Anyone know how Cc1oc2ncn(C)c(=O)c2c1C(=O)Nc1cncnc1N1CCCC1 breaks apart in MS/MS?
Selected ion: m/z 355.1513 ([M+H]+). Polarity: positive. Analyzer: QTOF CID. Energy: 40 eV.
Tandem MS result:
191.046 (100, C9H7N2O3+), 177.067 (23), 355.152 (11, C17H19N6O3+), 136.040 (7), 150.019 (6), 165.114 (5, C8H13N4+), 284.078 (4, C13H10N5O3+), 283.094 (2, C13H11N6O2+)
Collision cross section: 182.9
